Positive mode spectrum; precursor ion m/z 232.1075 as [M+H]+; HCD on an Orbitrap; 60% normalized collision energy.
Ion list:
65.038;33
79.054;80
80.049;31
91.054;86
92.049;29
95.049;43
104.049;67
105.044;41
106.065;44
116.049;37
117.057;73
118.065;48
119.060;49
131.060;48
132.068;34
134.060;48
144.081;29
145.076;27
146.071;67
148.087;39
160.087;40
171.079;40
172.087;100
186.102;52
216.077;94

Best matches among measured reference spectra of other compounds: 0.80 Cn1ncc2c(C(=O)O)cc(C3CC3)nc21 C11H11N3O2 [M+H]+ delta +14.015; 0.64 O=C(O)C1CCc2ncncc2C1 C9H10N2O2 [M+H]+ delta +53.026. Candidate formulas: C9H17ClF3N (+0.3 ppm), C7H14ClN7 (+1.3 ppm), C12H13N3O2 (-2.4 ppm), C7H13F4N3O (+3.2 ppm). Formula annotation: C12H13N3O2. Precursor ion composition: C12H14N3O2+. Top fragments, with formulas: 216.077 C11H10N3O2+, 186.102 C11H12N3+, 172.087 C10H10N3+, 171.079 C10H9N3+, 160.087 C9H10N3+, 148.087 C8H10N3+, 146.071 C8H8N3+, 131.060 C8H7N2+. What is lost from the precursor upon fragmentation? CH2O2 (formic acid (or H2O + CO)) to 186.102. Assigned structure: Cc1nn(C)c2nc(C3CC3)cc(C(=O)O)c12.
